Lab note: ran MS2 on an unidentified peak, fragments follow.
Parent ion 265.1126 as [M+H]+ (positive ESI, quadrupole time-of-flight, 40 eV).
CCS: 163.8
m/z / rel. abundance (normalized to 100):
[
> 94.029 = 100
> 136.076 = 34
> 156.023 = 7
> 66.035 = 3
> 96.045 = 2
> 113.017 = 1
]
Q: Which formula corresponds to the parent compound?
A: C12H16N4OS
Q: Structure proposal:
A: CCc1nnc(NC(=O)c2cccn2C(C)C)s1
